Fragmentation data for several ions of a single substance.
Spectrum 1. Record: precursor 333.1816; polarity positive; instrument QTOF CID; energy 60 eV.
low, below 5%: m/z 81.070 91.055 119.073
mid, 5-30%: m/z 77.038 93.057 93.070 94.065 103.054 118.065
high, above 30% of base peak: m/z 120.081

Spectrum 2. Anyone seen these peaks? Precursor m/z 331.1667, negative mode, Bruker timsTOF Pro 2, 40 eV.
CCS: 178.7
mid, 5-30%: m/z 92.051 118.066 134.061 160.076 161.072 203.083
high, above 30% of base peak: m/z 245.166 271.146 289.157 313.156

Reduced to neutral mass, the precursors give 332.1743 from 333.1816 as [M+H]+, 332.1740 from 331.1667 as [M-H]-.
1. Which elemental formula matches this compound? C18H24N2O4
2. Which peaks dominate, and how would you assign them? from the [M+H]+ precursor, 120.081 C8H10N+, 118.065 C8H8N+, 103.054 C8H7+, 94.065 C6H8N+, 77.038 C6H5+
3. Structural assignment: c1ccc(C(C)NC(=O)C2CCC(C(=O)O)CC2)cc1NC(C)=O
4. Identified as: (1r,4r)-4-{[1-(3-acetamidophenyl)ethyl]carbamoyl}cyclohexane-1-carboxylic acid
